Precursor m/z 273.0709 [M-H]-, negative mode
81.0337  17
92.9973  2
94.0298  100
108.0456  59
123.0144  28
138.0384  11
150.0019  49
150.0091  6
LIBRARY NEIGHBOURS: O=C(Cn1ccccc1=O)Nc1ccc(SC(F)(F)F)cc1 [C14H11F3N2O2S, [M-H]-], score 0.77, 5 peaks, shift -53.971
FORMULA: C14H14N2O2S
FRAGMENTS: 150.0019 C7H4NOS-; 138.0384 C7H8NS-; 123.0144 C6H5NS-; 108.0456 C6H6NO-; 94.0298 C5H4NO-
SMILES: CSc1cccc(NC(=O)Cn2ccccc2=O)c1
INSTRUMENT: Bruker timsTOF Pro 2
COLLISION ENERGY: 40 eV
CCS: 167.1
